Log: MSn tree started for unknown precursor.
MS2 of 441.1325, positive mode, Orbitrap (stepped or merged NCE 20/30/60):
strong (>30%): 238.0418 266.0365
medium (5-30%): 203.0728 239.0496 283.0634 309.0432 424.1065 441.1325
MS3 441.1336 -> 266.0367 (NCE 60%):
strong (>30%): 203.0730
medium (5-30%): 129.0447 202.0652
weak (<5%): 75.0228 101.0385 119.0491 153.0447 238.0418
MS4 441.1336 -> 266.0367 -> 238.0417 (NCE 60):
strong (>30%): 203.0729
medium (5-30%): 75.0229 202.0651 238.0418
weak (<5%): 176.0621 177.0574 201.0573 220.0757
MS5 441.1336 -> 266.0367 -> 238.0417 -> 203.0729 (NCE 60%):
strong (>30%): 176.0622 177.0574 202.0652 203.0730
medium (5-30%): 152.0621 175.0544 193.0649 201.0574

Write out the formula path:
C22H22ClN4O4+ -(C6H13N3O3)-> C16H9ClNO+ -(CO)-> C15H9ClN+ -(Cl)-> C15H9N+
- Precursor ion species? [M+H]+
- Which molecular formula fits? C22H21ClN4O4
- Structure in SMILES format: NC(=O)NCCCC(NC(=O)c1cc(-c2ccc(Cl)cc2)nc2ccccc12)C(=O)O
- What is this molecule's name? EiM08-22269
